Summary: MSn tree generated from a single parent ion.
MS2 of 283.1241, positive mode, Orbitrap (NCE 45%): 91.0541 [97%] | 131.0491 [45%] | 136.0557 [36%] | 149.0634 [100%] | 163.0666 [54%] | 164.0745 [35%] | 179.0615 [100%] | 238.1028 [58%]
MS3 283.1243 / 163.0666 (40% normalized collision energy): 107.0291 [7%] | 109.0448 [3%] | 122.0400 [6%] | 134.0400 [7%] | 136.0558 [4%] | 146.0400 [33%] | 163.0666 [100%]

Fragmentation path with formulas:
C17H16FN2O+, minus C8H8O gives C9H8FN2+
adduct	[M+H]+
formula	C17H15FN2O
smiles	CC1=NC(Cc2ccccc2)C(=O)Nc2ccc(F)cc21
